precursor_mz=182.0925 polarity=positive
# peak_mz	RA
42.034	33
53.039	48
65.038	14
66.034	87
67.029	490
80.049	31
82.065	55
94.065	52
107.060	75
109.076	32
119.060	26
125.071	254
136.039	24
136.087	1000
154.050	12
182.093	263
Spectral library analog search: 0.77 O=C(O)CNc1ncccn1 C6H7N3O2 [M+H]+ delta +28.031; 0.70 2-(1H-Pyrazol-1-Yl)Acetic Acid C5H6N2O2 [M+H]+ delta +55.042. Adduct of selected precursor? [M+H]+. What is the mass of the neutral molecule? 181.0851. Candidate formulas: C8H11N3O2 (+0.5 ppm). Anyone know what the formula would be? C8H11N3O2. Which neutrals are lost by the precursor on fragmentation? CH2O2 (formic acid (or H2O + CO)) to 136.087; C2H5NO2 (glycine) to 107.060. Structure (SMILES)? Cc1cc(C)nc(NCC(=O)O)n1. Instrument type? Orbitrap ID-X, MSn scans merged into one pseudo-MS2. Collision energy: NCE 20/30/40/60 merged.
